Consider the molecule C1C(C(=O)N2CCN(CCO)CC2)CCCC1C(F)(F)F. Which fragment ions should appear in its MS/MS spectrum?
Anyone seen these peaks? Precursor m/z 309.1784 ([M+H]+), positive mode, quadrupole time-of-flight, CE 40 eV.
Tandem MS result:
  88.0761   0.11
  91.0545   0.06
  109.0452   0.12
  111.0608   0.47
  113.1077   0.05
  129.1029   0.06
  131.0670   1.00
  131.1183   0.70
  151.0732   0.25
  223.0953   0.10
  248.1263   0.11
  266.1366   0.15
